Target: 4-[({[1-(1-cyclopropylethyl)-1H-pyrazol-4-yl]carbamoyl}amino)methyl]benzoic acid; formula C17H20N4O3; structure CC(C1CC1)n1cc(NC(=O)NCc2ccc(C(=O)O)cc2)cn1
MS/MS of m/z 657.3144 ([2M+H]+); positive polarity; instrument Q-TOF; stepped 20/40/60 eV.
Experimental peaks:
m=122.035 h=2 <C5H4N3O+>
m=135.045 h=5 <C8H7O2+>
m=139.061 h=3 <C5H7N4O+>
m=178.099 h=10 <C9H12N3O+>
m=243.087 h=12 <C12H11N4O2+>
m=261.099 h=92 <C12H13N4O3+>
m=329.161 h=100 <C17H21N4O3+>
CCS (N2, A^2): 258.9
